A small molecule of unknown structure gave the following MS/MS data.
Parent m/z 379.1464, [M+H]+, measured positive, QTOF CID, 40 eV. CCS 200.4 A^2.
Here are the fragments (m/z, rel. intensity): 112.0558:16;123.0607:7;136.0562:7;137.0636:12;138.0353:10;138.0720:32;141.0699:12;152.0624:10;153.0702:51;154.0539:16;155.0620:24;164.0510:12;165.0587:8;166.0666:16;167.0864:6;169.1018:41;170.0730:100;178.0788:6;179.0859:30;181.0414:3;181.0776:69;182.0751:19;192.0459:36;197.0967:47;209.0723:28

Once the [M+H]+ adduct is accounted for, M = 379.1464 - 1.0073 = 378.1391 Da.
Of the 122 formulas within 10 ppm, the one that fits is C22H19FN2O3 (+3.0 ppm, RDBE 14).
Proposed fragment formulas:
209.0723 C10H10FN2O2+, loss of C12H10O
192.0459 C10H7FNO2+, loss of C12H13NO
181.0776 C9H10FN2O+, loss of C13H10O2
179.0859 C14H11+, loss of C8H9FN2O3
170.0730 C12H10O+, loss of C10H10FN2O2
166.0666 C9H9FNO+, loss of C13H11NO2
155.0620 C7H8FN2O+, loss of C15H12O2
153.0702 C12H9+, loss of C10H11FN2O3
138.0720 C8H9FN+, loss of C14H11NO3
Proposed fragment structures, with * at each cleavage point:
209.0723 *C(C)C(=O)Nc1ccc(F)c(C(N)=O)c1
192.0459 *C(=O)c1cc(NC(=O)C(*)C)ccc1F
170.0730 *Oc1ccc(-c2ccccc2)cc1
166.0666 *c1cc(NC(=O)C(*)C)ccc1F
Solution: 5-(2-{[1,1'-biphenyl]-4-yloxy}propanamido)-2-fluorobenzamide (C22H19FN2O3), SMILES CC(Oc1ccc(-c2ccccc2)cc1)C(=O)Nc1ccc(F)c(C(N)=O)c1.
